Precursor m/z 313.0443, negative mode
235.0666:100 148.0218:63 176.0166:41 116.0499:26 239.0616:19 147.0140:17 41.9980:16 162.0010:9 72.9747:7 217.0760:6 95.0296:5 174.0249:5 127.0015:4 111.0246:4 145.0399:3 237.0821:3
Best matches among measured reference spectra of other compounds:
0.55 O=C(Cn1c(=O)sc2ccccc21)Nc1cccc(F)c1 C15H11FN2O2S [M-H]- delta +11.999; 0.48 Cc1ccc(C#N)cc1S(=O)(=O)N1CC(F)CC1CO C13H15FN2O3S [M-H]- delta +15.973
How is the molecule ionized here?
[M-H]-
Monoisotopic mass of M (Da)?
314.0525
Candidate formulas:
C10H14Cl2F2N4O (+1.0 ppm), C13H15ClF4S (-1.1 ppm), C11H14N4O3S2 (+2.7 ppm), C16H11FN2O2S (-3.0 ppm), C10H19ClN2O3S2 (-3.1 ppm); 43 CHNOPSFCl formulas within 5 ppm
Proposed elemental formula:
C16H11FN2O2S
Annotate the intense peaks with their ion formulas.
239.0616 C14H8FN2O-, 235.0666 C15H8FN2-, 176.0166 C9H6NOS-, 162.0010 C8H4NOS-, 148.0218 C8H6NS-, 147.0140 C8H5NS-, 116.0499 C8H6N-, 41.9980 CNO-
Fragment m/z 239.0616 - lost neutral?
C2H2OS
Characteristic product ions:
41.9980 = cyanate
Anyone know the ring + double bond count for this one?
12
What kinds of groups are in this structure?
lactam; thioether; benzene ring; aryl fluoride
SMILES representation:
c1cc(F)cc(N2C(=O)CSC23C(=O)Nc2ccccc23)c1
Which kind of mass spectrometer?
Orbitrap ID-X
Collision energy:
60% (normalized)
